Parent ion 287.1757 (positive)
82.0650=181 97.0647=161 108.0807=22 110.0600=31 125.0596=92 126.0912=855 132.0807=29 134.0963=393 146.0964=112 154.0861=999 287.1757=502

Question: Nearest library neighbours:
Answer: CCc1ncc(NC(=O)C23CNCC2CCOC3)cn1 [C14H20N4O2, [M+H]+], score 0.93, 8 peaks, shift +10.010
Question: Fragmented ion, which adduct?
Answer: [M+H]+
Question: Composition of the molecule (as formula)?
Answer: C17H22N2O2
Question: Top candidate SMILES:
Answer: O=C(N1CCc2ccccc2C1)C12CNCC1CCOC2
Question: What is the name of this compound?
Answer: rac-2-[(3aR,7aR)-octahydropyrano[3,4-c]pyrrole-3a-carbonyl]-1,2,3,4-tetrahydroisoquinoline
Question: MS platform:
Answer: Orbitrap ID-X
Question: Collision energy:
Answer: NCE 30
